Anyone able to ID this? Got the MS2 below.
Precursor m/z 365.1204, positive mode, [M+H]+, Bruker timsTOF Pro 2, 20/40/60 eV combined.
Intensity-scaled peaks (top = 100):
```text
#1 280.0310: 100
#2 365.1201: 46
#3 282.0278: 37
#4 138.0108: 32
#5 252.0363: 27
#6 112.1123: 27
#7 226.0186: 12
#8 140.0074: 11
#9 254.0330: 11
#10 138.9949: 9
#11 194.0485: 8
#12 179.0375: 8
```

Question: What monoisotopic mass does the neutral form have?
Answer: 364.1125
Question: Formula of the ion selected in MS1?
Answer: C17H22ClN4OS+
Question: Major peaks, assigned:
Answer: 280.0310 C12H11ClN3OS+; 252.0363 C11H11ClN3S+; 226.0186 C9H9ClN3S+; 194.0485 C9H9ClN3+; 112.1123 C7H14N+
Question: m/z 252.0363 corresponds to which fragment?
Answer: C11H11ClN3S+
Question: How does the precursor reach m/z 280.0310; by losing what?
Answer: C5H11N
Question: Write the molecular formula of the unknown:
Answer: C17H21ClN4OS
Question: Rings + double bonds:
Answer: 9
Question: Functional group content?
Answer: amide, thioether, benzene ring, aryl chloride
Question: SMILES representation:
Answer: CC(Sc1nnc(-c2ccccc2Cl)n1C)C(=O)NC1CCCC1
Question: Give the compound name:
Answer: 2-{[5-(2-chlorophenyl)-4-methyl-4H-1,2,4-triazol-3-yl]sulfanyl}-N-cyclopentylpropanamide
